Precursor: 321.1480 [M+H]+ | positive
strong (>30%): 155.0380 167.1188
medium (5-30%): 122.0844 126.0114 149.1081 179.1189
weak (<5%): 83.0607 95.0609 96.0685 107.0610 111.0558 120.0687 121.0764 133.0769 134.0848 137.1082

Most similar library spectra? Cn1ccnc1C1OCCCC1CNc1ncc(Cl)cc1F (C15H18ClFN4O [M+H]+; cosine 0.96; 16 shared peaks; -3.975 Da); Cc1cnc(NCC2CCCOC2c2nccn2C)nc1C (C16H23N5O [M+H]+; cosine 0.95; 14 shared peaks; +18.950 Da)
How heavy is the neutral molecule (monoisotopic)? 320.1404
Which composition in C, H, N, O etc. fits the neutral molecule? C16H21ClN4O
Which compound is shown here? 5-chloro-3-methyl-N-{[(2R,3S)-2-(1-methyl-1H-imidazol-2-yl)oxan-3-yl]methyl}pyridin-2-amine
What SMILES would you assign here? Cc1cc(Cl)cnc1NCC1CCCOC1c1nccn1C
Which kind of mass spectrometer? Bruker timsTOF Pro 2
Collision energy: 40 eV
Collision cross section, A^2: 173.2
